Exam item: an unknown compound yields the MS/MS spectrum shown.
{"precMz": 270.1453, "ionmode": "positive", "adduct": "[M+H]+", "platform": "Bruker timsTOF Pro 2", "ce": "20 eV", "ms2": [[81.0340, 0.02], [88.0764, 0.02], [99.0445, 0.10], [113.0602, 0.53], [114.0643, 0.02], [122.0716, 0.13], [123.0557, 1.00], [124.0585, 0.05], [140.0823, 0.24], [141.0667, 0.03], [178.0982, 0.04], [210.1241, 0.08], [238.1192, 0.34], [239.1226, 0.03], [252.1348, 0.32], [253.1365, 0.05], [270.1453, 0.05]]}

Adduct [M+H]+ -> M = 270.1453 - 1.0073 = 269.1380 Da
Filtering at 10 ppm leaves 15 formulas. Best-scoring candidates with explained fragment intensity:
C12H19N3O4 +1.7 ppm, 93%
C10H21F2N3OS +2.5 ppm, 22%
C10H16FN7O -7.5 ppm, 48%
On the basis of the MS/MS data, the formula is C12H19N3O4 (+1.7 ppm; 5 rings and double bonds).
MS2 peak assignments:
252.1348 C12H18N3O3+, loss of water (H2O)
238.1192 C11H16N3O3+, loss of methanol (CH4O)
210.1241 C10H16N3O2+, loss of acetic acid (C2H4O2)
178.0982 C9H12N3O+, loss of C3H8O3
140.0823 C6H10N3O+, loss of C6H10O3
123.0557 C6H7N2O+, loss of C6H13NO3
122.0716 C6H8N3+, loss of C6H12O4
113.0602 C6H9O2+, loss of C6H11N3O2
99.0445 C5H7O2+, loss of C7H13N3O2
Possible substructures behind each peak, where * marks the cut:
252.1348 *C(=O)CC(C)(COC)NC(=O)c1cc(C)n(C)n1
238.1192 *CC(C)(CC(=O)O)NC(=O)c1cc(C)n(C)n1
210.1241 *C(C)(COC)NC(=O)c1cc(C)n(C)n1
140.0823 *NC(=O)c1cc(C)n(C)n1
Conclusion: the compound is COCC(C)(CC(=O)O)NC(=O)c1cc(C)n(C)n1, formula C12H19N3O4.
Stereochemistry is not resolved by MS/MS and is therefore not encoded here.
